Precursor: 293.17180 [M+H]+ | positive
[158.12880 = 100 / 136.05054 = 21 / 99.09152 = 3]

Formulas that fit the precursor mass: C13H28N2OS2 (+0.7 ppm), C13H20N6O2 (-0.9 ppm), C15H23F3O2 (-1.7 ppm), C18H22F2O (+2.2 ppm), C12H24N2O6 (+3.7 ppm); 8 CHNOPSFCl formulas within 5 ppm. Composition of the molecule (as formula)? C13H20N6O2. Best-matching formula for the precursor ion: C13H21N6O2+. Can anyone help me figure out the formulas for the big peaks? 158.12880 C7H16N3O+, 136.05054 C6H6N3O+. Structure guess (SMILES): CNC(=O)CN1CCN(C(=O)Nc2ccnnc2C)CC1. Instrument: Orbitrap ID-X. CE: 15% (normalized).
